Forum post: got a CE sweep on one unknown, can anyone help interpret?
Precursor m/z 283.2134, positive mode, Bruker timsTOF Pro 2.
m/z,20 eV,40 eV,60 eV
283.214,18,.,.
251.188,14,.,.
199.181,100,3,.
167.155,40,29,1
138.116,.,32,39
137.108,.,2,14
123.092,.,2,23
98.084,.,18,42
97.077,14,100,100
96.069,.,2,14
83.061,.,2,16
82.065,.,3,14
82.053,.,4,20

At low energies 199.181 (C11H23N2O+) dominates the spectrum; 97.077 (C5H9N2+) does so at high energies.
1. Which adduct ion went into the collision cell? [M+H]+
2. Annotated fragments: 251.188 C13H23N4O+; 199.181 C11H23N2O+; 167.155 C10H19N2+; 138.116 C8H14N2+; 137.108 C8H13N2+; 123.092 C7H11N2+; 97.077 C5H9N2+; 96.069 C5H8N2+
3. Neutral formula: C14H26N4O2
4. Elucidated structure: CCC(C)(CN1CCN(C)C(c2nc(C)no2)C1)OC
